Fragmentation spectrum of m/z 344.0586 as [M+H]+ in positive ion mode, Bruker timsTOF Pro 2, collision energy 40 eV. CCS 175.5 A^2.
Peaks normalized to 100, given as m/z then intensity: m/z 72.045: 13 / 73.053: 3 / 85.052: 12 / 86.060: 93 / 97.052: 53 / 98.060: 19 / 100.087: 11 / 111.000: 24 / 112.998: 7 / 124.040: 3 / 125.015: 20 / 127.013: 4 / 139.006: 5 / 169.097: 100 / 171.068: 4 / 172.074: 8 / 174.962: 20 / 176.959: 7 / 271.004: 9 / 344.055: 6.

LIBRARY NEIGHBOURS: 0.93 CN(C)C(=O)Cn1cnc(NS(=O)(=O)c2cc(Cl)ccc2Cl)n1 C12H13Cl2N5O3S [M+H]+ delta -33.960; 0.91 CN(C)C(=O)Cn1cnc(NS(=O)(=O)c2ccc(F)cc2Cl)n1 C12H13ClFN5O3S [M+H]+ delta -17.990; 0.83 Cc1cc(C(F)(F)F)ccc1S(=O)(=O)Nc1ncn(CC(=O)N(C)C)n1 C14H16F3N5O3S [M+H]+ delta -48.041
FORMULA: C12H14ClN5O3S
FRAGMENTS: 174.962 C6H4ClO2S+, 97.052 C3H5N4+, 86.060 C4H8NO+
NAME: 2-[3-(2-chlorobenzenesulfonamido)-1H-1,2,4-triazol-1-yl]-N,N-dimethylacetamide
SMILES: CN(C)C(=O)Cn1cnc(NS(=O)(=O)c2ccccc2Cl)n1
